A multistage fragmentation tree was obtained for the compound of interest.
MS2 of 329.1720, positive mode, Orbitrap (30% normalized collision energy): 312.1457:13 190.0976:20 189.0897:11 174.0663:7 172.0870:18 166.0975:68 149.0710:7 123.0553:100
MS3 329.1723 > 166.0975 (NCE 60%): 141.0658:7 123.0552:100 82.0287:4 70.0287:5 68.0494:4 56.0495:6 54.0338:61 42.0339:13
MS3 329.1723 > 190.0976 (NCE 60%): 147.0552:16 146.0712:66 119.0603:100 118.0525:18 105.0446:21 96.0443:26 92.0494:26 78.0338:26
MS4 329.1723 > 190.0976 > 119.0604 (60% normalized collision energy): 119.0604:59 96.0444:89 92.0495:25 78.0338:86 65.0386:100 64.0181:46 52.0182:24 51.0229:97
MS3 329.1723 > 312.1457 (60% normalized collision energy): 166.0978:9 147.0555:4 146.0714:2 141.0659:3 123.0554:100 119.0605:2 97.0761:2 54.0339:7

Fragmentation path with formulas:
C16H21N6O2+ -(C8H9N3O)-> C8H12N3O+
C16H21N6O2+ -(C6H9N3O)-> C10H12N3O+ -(C3H5NO)-> C7H7N2+
C16H21N6O2+ -(H3N)-> C16H18N5O2+
Question: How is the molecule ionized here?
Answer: [M+H]+
Question: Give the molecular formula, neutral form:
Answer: C16H20N6O2
Question: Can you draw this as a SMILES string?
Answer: c1c(C)nn(C)c1C(=O)N1CCN(c2ncccc2C(N)=O)CC1
